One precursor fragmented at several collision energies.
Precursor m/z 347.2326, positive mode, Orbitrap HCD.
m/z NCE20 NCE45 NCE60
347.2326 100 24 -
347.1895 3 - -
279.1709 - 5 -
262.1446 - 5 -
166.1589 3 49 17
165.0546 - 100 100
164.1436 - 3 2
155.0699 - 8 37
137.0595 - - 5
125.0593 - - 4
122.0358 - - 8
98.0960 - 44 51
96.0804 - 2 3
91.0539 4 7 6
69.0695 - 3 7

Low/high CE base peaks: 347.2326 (C20H31N2O3+) / 165.0546 (C9H9O3+).
{"adduct": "[M+H]+", "fragments": "166.1589 C11H20N+; 165.0546 C9H9O3+; 98.0960 C6H12N+", "formula": "C20H30N2O3", "smiles": "COc1cc(OC)cc(C(=O)NCC2CCN(C3CCCC3)CC2)c1"}
